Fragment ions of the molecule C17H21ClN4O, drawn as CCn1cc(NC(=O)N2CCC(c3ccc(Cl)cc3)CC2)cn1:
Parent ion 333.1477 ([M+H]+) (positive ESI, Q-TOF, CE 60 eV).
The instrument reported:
{"mz_values": [82.0406, 95.0605, 110.0352, 115.0547, 116.0622, 125.0157, 128.0622, 129.0700, 138.0666, 144.0937],
 "intensity_values": [12, 3, 100, 4, 4, 18, 4, 10, 33, 3]}
